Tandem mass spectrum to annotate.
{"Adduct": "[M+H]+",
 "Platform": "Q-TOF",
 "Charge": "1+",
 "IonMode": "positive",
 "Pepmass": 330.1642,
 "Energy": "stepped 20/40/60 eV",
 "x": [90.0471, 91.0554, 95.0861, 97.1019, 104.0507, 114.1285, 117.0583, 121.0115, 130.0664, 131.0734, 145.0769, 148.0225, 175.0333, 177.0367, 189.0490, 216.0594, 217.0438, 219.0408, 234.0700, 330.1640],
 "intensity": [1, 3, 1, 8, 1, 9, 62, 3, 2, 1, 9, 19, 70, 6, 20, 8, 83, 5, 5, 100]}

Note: [M+H]+ assumed; M = 330.1642 - 1.0073 = 329.1569 Da.
Candidates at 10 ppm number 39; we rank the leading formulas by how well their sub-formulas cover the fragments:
C18H23N3OS +2.2 ppm, 98%
C10H19N9O4 +2.8 ppm, 98%
C11H20FN9S +6.9 ppm, 96%
C8H21F2N9OS +3.5 ppm, 91%
C15H21F2N3O3 +5.5 ppm, 91%
Coverage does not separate C18H23N3OS from C10H19N9O4; the formula is C18H23N3OS (+2.2 ppm, RDBE 9).
Explaining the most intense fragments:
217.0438 C11H9N2OS+, loss of C7H15N
189.0490 C10H9N2S+, loss of C8H15NO
175.0333 C9H7N2S+, loss of C9H17NO
145.0769 C9H9N2+, loss of C9H15NOS
114.1285 C7H16N+, loss of C11H8N2OS
Fragmentation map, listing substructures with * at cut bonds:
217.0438 *C(=O)CSc1nc(-c2ccccc2)c[nH]1
189.0490 *CSc1nc(-c2ccccc2)c[nH]1
175.0333 *Sc1nc(-c2ccccc2)c[nH]1
145.0769 *c1nc(-c2ccccc2)c[nH]1
All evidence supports C18H23N3OS with the connectivity CC1CCCCC1NC(=O)CSc1nc(-c2ccccc2)c[nH]1.
Stereochemical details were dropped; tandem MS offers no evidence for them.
